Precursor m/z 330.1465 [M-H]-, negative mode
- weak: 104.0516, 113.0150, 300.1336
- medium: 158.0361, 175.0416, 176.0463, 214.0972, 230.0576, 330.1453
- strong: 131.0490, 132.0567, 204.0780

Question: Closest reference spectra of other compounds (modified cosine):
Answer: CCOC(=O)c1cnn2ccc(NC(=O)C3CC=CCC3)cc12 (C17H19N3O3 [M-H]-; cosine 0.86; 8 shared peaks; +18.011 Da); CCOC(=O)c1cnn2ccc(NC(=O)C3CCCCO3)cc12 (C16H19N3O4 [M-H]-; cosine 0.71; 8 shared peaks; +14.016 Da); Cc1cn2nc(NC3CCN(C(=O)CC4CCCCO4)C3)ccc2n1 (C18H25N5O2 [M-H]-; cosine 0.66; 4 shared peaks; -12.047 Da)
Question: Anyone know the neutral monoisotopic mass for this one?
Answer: 331.1532
Question: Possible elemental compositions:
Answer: C10H21N9O2S (-0.3 ppm), C17H21N3O4 (+1.7 ppm), C13H17N9O2 (+9.8 ppm); 44 CHNOPSFCl formulas within 10 ppm
Question: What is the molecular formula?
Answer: C17H21N3O4
Question: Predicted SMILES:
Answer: CCOC(=O)c1cnn2ccc(NC(=O)CCC3CCCO3)cc12
Question: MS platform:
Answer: Bruker timsTOF Pro 2
Question: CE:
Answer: 40 eV
Question: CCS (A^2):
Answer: 184.3
